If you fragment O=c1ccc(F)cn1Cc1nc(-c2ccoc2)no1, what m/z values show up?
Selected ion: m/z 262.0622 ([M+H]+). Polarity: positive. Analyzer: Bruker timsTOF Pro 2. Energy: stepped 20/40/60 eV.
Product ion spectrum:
# s above 30% of base peak
98.0407 [C5H5FN+] 126.0357 [C6H5FNO+] 154.0310
# m 5-30%
78.0349 96.0253 [C5H3FN+]
# w below 5%
71.0302
Ion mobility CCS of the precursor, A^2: 153.6
